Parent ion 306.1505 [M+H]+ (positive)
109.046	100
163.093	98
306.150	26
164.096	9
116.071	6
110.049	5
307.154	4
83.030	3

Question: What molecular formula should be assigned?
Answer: C17H20FNO3
Question: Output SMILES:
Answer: O=C(O)C1CCN(C(=O)C2(c3ccc(F)cc3)CCCC2)C1
Question: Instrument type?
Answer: Bruker timsTOF Pro 2
Question: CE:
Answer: 20/40/60 eV combined
Question: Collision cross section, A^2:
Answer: 166.9
